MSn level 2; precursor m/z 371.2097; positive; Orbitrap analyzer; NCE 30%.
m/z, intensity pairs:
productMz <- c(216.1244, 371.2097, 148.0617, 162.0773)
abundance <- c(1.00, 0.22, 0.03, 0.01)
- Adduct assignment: [M+H]+
- neutral_monoisotopic_mass: 370.2030
- Candidate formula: C18H23FN8
- Which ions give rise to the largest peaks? 216.1244 C11H14N5+
- Suggested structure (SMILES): CCc1ncnc(N(C)CC2CCN(c3ncnc4nc[nH]c34)CC2)c1F
- Compound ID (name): 6-ethyl-5-fluoro-N-methyl-N-{[1-(9H-purin-6-yl)piperidin-4-yl]methyl}pyrimidin-4-amine
